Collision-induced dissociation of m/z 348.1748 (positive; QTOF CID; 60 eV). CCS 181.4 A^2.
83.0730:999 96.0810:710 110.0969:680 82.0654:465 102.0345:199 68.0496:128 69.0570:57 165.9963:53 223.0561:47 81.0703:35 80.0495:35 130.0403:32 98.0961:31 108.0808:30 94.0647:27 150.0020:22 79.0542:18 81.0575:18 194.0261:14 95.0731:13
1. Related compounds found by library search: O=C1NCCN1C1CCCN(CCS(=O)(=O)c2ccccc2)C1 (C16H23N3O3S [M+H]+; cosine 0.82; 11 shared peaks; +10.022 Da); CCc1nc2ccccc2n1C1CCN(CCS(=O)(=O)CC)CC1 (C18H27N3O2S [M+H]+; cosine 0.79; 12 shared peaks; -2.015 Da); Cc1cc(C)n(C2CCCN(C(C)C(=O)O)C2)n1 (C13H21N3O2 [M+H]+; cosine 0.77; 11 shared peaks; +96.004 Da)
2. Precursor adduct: [M+H]+
3. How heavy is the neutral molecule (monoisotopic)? 347.1667
4. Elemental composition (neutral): C18H25N3O2S
5. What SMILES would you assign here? N#Cc1ccc(S(=O)(=O)CCN2CCCC(N3CCCC3)C2)cc1
